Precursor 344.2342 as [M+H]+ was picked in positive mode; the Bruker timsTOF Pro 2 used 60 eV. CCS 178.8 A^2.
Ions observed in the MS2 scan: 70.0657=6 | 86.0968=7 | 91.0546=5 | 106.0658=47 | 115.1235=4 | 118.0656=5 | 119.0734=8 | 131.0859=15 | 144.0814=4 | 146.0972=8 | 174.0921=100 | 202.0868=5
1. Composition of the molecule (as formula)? C20H29N3O2
2. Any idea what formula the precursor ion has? C20H30N3O2+
3. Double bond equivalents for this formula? 8
4. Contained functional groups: amide, lactam, tertiary amine, benzene ring, pyrrolidine
5. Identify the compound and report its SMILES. CCN(CC)C1CCN(C(=O)Cc2ccc(N3CCCC3=O)cc2)C1
